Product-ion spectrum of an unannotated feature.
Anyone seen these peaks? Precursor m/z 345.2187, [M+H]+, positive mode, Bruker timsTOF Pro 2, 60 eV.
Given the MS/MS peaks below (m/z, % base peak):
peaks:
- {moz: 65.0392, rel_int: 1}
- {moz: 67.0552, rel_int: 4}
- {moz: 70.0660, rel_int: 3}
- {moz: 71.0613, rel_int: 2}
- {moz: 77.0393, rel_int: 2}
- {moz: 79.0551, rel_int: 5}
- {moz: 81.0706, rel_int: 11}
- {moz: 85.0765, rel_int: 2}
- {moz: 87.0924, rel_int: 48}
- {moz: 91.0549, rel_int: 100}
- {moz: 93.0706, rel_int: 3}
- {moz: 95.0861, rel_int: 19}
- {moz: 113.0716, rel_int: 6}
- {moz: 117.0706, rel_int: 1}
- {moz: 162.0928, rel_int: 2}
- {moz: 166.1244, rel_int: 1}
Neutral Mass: 344.2100
Diagnostic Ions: 91.0549 = benzyl/tropylium; 77.0393 = phenyl
Formula: C20H28N2O3
Smiles: O=C(Cc1ccccc1)N1CCN(C(=O)CC2(O)CCCCC2)CC1
